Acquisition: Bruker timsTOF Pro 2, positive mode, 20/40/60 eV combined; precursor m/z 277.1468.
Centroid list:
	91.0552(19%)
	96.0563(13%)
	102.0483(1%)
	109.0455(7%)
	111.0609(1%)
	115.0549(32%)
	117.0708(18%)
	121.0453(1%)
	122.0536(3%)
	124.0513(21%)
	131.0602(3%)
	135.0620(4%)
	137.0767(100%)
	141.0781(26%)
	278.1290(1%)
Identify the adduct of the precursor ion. [M+H]+. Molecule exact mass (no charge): 276.1386. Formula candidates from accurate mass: C14H17FN4O (+3.2 ppm), C14H25FS2 (+4.9 ppm), C8H19F3N4O3 (-5.1 ppm); 17 CHNOPSFCl formulas within 10 ppm. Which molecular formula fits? C14H17FN4O. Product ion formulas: 141.0781 C5H9N4O+, 137.0767 C9H10F+, 135.0620 C9H8F+, 124.0513 C5H6N3O+, 122.0536 C8H7F+, 109.0455 C7H6F+. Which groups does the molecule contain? amide, benzene ring, aryl fluoride. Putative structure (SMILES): Cc1n[nH]c(CC(=O)NC(C)c2ccc(F)c(C)c2)n1.
